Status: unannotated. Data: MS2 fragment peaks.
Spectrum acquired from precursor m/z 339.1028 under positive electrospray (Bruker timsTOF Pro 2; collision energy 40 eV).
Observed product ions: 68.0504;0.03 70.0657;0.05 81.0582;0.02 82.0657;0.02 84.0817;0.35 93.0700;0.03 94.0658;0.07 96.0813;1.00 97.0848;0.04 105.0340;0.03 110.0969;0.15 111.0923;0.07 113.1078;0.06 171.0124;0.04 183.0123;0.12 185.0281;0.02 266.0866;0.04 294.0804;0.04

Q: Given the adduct [M+H]+, what is the neutral mass? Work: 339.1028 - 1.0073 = 338.0955 Da.
formula_candidates=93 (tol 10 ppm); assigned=C15H16ClFN4O2; error=+2.8 ppm; rdbe=9
The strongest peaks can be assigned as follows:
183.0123 C8H5ClFN2+, loss of C7H12N2O2
111.0923 C6H11N2+, loss of C9H6ClFN2O2
110.0969 C7H12N+, loss of C8H5ClFN3O2
96.0813 C6H10N+, loss of C9H7ClFN3O2
84.0817 C5H10N+, loss of C10H7ClFN3O2
Fragment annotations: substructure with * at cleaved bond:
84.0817 *CCCCC(*)N
Structure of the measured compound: 3-amino-1-{[3-(3-chloro-2-fluorophenyl)-1,2,4-oxadiazol-5-yl]methyl}azepan-2-one, C15H16ClFN4O2, O=C1C(N)CCCCN1Cc1nc(-c2cccc(Cl)c2F)no1.
Similar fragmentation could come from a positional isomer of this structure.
